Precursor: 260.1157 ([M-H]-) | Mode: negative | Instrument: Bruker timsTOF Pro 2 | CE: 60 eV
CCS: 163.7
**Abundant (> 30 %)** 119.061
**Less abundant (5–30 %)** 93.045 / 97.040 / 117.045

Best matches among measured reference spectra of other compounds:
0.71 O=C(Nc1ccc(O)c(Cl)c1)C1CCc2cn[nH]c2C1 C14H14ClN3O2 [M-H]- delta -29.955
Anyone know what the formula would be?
C12H15N5O2
Proposed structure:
Cn1cc(C(=O)NC2CCCc3cn[nH]c32)[nH]c1=O
